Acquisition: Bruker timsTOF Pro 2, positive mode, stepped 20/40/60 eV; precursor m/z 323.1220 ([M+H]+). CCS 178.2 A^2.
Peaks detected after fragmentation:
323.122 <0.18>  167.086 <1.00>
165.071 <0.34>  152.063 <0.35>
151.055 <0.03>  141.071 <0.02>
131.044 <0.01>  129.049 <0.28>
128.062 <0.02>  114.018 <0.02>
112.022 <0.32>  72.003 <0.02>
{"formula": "C19H18N2OS", "rdbe": "12", "smiles": "Cc1csc(CNC(=O)C(c2ccccc2)c2ccccc2)n1"}
